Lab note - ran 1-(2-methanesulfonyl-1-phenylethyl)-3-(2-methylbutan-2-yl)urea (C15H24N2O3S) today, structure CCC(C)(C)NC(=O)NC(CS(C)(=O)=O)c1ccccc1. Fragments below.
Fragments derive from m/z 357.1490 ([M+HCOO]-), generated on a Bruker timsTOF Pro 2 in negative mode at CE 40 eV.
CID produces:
{"Mz": [63.9631, 77.9781, 78.9869, 93.0024, 129.1030, 181.0333, 185.0464, 314.1061],
 "ab": [28, 3, 100, 16, 11, 8, 15, 5],
 "assignment": ["O2S-", "CH2O2S-", "CH3O2S-", "C2H5O2S-", "C6H13N2O-", "C9H9O2S-", "", ""]}
